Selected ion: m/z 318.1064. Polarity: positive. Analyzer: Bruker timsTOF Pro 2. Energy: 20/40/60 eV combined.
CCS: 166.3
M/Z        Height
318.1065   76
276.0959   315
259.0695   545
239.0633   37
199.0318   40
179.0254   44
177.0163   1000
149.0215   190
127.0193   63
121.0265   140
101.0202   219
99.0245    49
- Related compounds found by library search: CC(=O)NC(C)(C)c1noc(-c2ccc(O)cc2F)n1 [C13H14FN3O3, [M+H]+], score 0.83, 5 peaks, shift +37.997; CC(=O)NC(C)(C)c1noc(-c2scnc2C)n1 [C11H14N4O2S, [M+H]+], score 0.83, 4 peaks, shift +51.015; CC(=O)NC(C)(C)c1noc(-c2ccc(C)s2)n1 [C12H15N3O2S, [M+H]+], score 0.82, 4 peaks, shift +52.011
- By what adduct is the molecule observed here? [M+H]+
- Which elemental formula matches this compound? C13H14F3N3O3
- What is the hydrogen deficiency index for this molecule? 7
- Write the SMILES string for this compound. CC(=O)NC(C)(C)c1noc(-c2cc(C)oc2C(F)(F)F)n1
